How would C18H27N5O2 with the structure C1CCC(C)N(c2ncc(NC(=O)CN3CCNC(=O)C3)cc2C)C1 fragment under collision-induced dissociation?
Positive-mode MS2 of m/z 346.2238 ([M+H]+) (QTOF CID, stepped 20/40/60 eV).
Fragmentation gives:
# abundant
85.0758, 346.2247
# less abundant
113.0712, 123.0793, 136.0874, 206.1658, 218.1658, 232.1446, 318.2293
# low abundance
124.0874, 148.0875, 162.0665, 204.1496
Ion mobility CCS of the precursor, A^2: 193.8
